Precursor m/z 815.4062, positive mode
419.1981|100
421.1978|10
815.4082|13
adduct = [2M+Na]+
neutral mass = 396.2083
formula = C20H32N2O4S
instrument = Bruker timsTOF Pro 2
collision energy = 20 eV
ccs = 281.8
